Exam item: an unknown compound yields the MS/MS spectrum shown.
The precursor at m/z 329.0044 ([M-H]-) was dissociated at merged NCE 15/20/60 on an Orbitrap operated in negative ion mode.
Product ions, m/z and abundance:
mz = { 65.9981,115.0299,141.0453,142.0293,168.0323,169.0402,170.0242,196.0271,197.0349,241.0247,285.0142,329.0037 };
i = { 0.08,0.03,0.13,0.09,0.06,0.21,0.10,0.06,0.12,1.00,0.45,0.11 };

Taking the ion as [M-H]-, the neutral mass is 329.0044 + 1.0073 = 330.0117 Da.
Candidates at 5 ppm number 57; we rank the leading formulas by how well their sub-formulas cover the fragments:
C12H8F2N2O5S -1.6 ppm, 100%
C14H6N2O8 -2.2 ppm, 100%
C15H7FN2O4S +1.9 ppm, 80%
Fragment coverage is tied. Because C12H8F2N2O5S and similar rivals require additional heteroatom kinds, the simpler C14H6N2O8 is chosen (-2.2 ppm; RDBE 13).
Fragments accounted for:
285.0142 C13H5N2O6-, loss of carbon dioxide (CO2)
241.0247 C12H5N2O4-, loss of C2O4
197.0349 C11H5N2O2-, loss of C3O6
196.0271 C11H4N2O2-, loss of C3HO6
Result: pyrroloquinoline quinone | C14H6N2O8 | O=C(O)c1cc(C(=O)O)c2c(n1)C(=O)C(=O)c1cc(C(=O)O)[nH]c1-2
State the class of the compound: Pyrroloquinolines
Organism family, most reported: Theonellidae
